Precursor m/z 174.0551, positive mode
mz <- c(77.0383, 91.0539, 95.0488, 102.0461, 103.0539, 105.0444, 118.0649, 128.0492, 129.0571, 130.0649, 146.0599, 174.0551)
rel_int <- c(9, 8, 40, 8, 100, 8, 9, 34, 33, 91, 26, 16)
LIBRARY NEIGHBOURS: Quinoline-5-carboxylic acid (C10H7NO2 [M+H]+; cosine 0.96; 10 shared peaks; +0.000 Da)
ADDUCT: [M+H]+
FORMULA: C10H7NO2
DIAGNOSTIC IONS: 77.0383 = phenyl
RDBE: 8
GROUPS: carboxylic acid; benzene ring; pyridine
SMILES: O=C(O)c1ccc2cnccc2c1
NAME: Isoquinoline-6-carboxylic acid
INSTRUMENT: Orbitrap ID-X
COLLISION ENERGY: 60% (normalized)
